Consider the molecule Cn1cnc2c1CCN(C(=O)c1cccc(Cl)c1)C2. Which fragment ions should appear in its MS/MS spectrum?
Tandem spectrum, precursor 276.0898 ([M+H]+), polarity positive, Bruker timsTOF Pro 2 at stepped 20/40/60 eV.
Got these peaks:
- small (<5%): 94.053 74.015
- medium (5-30%): 121.076 109.076 75.023
- large (>30%): 276.090 138.995 111.000
